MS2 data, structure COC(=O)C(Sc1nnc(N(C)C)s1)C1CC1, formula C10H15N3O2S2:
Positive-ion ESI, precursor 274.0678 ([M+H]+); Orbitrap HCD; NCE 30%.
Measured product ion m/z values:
strong (>30%): 53.0386 71.0492 81.0335 113.0598 162.0156
medium (5-30%): 85.0648 88.0216 242.0421
